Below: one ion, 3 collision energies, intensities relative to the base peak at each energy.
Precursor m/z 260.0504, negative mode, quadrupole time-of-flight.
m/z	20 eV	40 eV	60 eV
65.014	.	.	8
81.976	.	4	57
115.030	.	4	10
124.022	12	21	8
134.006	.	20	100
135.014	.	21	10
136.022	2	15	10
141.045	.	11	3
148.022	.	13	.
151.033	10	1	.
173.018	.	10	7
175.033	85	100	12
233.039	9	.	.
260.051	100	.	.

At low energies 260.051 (C12H10N3O2S-) dominates the spectrum; 134.006 (C7H4NS-) does so at high energies.
adduct: [M-H]-
fragments: 175.033 C9H7N2S-, 151.033 C7H7N2S-, 136.022 C7H6NS-, 135.014 C7H5NS-, 134.006 C7H4NS-, 124.022 C6H6NS-
formula: C12H11N3O2S
name: N-(3-cyano-4,5-dimethylthiophen-2-yl)-3-methyl-1,2-oxazole-5-carboxamide
smiles: c1(C)cc(C(=O)Nc2sc(C)c(C)c2C#N)on1
